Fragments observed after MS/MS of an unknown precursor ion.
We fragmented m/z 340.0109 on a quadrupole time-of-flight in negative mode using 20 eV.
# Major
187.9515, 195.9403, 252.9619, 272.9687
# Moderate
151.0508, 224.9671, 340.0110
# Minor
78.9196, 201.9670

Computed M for [M-H]-: 340.0109 + 1.0073 = 341.0182
Elemental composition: C13H13BrFN3O2, +1.9 ppm, RDBE 8.
Assign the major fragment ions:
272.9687 C9H7BrFN2O2-, loss of C4H5N
252.9619 C9H6BrN2O2-, loss of C4H6FN
224.9671 C8H6BrN2O-, loss of C5H6FNO
195.9403 C7H3BrNO-, loss of C6H9FN2O
187.9515 C6H4BrFN-, loss of C7H8N2O2
151.0508 C7H7N2O2-, loss of C6H5BrFN
78.9196 Br-, loss of C13H12FN3O2; bromide
Candidate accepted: CC(CC#N)N(C)C(=O)C(=O)Nc1cc(Br)ccc1F, C13H13BrFN3O2.
